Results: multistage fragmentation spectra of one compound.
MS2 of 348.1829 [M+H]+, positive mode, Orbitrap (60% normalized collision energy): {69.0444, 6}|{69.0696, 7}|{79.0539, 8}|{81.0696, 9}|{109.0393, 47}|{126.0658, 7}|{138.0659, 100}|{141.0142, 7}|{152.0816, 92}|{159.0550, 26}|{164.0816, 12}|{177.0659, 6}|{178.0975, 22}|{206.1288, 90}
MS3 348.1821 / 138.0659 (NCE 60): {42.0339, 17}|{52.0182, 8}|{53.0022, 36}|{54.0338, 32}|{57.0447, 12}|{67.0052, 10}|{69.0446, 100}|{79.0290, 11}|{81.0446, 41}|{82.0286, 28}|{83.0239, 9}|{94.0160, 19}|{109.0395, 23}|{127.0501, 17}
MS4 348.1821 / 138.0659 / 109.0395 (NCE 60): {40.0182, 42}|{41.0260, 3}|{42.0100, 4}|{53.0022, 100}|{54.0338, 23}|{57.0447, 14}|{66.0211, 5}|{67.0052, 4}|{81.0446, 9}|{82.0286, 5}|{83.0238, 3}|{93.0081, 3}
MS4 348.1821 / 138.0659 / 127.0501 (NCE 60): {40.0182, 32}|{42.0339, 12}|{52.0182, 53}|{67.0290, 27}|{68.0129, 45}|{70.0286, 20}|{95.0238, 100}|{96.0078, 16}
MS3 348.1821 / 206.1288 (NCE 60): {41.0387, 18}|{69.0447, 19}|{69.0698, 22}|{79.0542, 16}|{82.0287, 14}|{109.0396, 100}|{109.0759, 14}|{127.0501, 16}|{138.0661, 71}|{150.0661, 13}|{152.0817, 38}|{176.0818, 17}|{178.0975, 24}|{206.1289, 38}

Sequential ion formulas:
C17H23FN5O2+, minus C11H15FN2O gives C6H8N3O+, minus CH3N gives C5H5N2O+
C17H23FN5O2+, minus C6H7FN2O gives C11H16N3O+
formula: C17H22FN5O2
smiles: CCc1ncnc(OCC2CCN(c3nccc(OC)n3)CC2)c1F
name: 2-(4-{[(6-ethyl-5-fluoropyrimidin-4-yl)oxy]methyl}piperidin-1-yl)-4-methoxypyrimidine
